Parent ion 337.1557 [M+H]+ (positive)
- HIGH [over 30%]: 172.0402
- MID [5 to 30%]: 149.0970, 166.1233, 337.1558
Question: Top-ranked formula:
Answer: C20H20N2O3
Question: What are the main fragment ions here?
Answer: 172.0402 C10H6NO2+; 166.1233 C10H16NO+; 149.0970 C10H13O+
Question: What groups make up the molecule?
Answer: amide, methoxy, benzene ring, pyridine
Question: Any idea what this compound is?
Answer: N-[2-(3-methoxy-4-methylphenyl)ethyl]-1-oxo-1,2-dihydroisoquinoline-4-carboxamide
Question: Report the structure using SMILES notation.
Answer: COc1cc(CCNC(=O)c2c[nH]c(=O)c3ccccc23)ccc1C
Question: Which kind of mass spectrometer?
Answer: Bruker timsTOF Pro 2
Question: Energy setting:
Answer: 20 eV
